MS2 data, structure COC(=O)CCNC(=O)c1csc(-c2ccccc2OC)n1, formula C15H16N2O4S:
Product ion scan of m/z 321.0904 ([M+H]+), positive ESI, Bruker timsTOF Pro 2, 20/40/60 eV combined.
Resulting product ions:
STRONG [above 30% of base peak]:
218.0278 [C11H8NO2S+] 321.0906 [C15H17N2O4S+]
MEDIUM [5-30%]:
91.0549 [C7H7+] 175.0094 [C9H5NOS+] 190.0330 [C10H8NOS+] 235.0539 [C11H11N2O2S+] 247.0540 [C12H11N2O2S+] 289.0644 [C14H13N2O3S+]
CCS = 173.5
